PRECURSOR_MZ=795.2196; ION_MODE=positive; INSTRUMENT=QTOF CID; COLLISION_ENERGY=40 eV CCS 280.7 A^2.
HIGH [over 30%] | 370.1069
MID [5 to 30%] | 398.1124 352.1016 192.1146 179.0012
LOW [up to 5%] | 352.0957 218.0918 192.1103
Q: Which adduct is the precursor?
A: [2M+H]+
Q: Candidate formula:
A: C18H16ClN7O2
Q: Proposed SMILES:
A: Cc1c(NC(=O)c2ccc(-n3cnnn3)cc2Cl)cccc1N1CCNC1=O
